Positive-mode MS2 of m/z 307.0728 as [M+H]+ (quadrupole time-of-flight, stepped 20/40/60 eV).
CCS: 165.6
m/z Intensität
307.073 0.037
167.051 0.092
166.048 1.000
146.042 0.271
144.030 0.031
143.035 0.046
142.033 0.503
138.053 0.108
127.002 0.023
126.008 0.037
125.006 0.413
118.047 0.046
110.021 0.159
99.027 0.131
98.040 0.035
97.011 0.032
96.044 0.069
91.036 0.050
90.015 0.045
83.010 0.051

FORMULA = C12H13F3N2O2S
FRAGMENTS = 166.048 C6H7F3NO+; 146.042 C6H6F2NO+; 142.033 C6H8NOS+; 138.053 C5H7F3N+; 125.006 C6H5OS+; 110.021 C3H3F3N+; 99.027 C5H7S+; 96.044 C5H6NO+
SMILES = Cc1ccc(C(=O)NC2CC(=O)N(CC(F)(F)F)C2)s1
NAME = 5-methyl-N-[5-oxo-1-(2,2,2-trifluoroethyl)pyrrolidin-3-yl]thiophene-2-carboxamide
